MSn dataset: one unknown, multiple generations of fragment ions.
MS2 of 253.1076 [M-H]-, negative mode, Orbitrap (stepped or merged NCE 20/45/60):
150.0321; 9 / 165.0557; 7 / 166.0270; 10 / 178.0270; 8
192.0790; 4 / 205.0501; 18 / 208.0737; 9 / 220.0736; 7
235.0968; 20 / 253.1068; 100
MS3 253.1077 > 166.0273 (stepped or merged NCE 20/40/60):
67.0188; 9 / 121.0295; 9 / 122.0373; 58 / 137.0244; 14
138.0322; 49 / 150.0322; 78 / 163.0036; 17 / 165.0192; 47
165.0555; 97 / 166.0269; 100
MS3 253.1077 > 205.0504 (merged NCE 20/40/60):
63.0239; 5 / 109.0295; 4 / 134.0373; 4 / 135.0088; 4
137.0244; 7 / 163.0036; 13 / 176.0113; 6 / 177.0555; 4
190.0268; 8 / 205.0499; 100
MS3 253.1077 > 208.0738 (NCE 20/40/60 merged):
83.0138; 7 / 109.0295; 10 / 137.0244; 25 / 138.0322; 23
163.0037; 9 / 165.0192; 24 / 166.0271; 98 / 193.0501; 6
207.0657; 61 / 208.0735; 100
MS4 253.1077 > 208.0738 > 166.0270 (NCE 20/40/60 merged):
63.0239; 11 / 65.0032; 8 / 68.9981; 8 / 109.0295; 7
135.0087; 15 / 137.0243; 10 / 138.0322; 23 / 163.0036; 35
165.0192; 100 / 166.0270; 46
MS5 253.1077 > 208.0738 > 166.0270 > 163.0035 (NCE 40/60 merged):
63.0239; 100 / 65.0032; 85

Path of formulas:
C13H17O5- -(C5H11O)-> C8H6O4-
C13H17O5- -(C2H8O)-> C11H9O4-
C13H17O5- -(C2H5O)-> C11H12O4- -(C3H6)-> C8H6O4- -(H3)-> C8H3O4-
Q: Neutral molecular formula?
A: C13H18O5
Q: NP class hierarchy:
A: Polyketides > Phloroglucinols > Acyl phloroglucinols
Q: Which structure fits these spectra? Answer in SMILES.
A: CCCC(=O)c1c(OC)cc(O)c(CCO)c1O
Q: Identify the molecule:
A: Phomalone
